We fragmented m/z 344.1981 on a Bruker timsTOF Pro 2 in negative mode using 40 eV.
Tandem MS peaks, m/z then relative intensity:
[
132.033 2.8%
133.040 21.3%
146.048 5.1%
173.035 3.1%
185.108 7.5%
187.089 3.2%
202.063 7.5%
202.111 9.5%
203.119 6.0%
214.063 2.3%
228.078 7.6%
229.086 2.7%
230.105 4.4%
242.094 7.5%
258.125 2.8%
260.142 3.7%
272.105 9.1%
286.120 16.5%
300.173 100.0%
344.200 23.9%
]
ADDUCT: [M-H]-
FORMULA: C19H27N3O3
SMILES: C(C1CC(O)C1)N(C)C(=O)c1cccc2[nH]c(=O)n(CC(C)(C)C)c12
